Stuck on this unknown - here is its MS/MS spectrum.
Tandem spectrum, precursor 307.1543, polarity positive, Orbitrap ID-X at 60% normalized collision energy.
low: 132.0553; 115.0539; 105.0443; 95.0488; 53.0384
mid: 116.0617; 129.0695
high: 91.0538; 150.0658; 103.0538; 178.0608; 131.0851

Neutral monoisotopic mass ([M+H]+): 307.1543 - 1.0073 = 306.1470 Da
We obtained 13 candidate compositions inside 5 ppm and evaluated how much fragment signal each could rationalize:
C17H22O5 +1.0 ppm, 66%
C11H15FN10 +1.6 ppm, 67%
C18H26S2 -1.9 ppm, 65%
C8H16F2N10O -2.1 ppm, 85%
C18H18N4O -3.4 ppm, 86%
Parsimony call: C18H18N4O (-3.4 ppm, RDBE 12) beats C8H16F2N10O, which covers the fragments equally but needs more heteroatom kinds.
Fragment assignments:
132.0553 C7H6N3+, loss of C11H13NO
131.0851 C10H11+, loss of C8H8N4O
129.0695 C10H9+, loss of C8H10N4O
116.0617 C9H8+, loss of C9H11N4O
103.0538 C8H7+, loss of C10H12N4O
91.0538 C7H7+, loss of C11H12N4O
Matched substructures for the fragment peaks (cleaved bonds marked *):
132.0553 *c1ccnc2c1ncn2C
131.0851 *C1(c2ccccc2)CCC1
129.0695 *C1(c2ccccc2)CCC1
Candidate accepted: Cn1cnc2c(C(=O)NC3(c4ccccc4)CCC3)ccnc21, C18H18N4O.
